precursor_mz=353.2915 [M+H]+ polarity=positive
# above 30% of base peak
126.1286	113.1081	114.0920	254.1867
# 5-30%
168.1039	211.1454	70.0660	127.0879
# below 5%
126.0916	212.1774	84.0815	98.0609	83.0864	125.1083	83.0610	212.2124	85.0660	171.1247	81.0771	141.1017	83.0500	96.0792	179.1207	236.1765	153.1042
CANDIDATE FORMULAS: C19H36N4O2 (+1.1 ppm), C16H37FN4O3 (-2.1 ppm), C12H33FN10O (+5.5 ppm), C15H32N10 (+8.7 ppm), C14H34F2N8 (-9.2 ppm); 8 CHNOPSFCl formulas within 10 ppm
FORMULA: C19H36N4O2
FRAGMENTS: 254.1867 C13H24N3O2+; 211.1454 C11H19N2O2+; 168.1039 C9H14NO2+; 127.0879 C6H11N2O+; 126.1286 C8H16N+; 114.0920 C6H12NO+; 113.1081 C6H13N2+; 70.0660 C4H8N+
NAME: 1-{4-[2-(2,5-dimethylpyrrolidin-1-yl)ethyl]piperazin-1-yl}-2-{[(oxolan-2-yl)methyl]amino}ethan-1-one
SMILES: C1CN(CCN2C(C)CCC2C)CCN1C(=O)CNCC1CCCO1
INSTRUMENT: Bruker timsTOF Pro 2
COLLISION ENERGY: 40 eV
CCS: 182.1
